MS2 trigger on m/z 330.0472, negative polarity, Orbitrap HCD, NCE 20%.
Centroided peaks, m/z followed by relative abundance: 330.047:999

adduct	[M-H]-
candidate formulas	C16H14ClN3OS (-0.4 ppm), C12H12F2N3O4P (+3.4 ppm), C11H14ClF4N3S (+3.5 ppm), C18H15Cl2NO (+4.3 ppm); 38 CHNOPSFCl formulas within 5 ppm
formula	C16H14ClN3OS
precursor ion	C16H13ClN3OS-
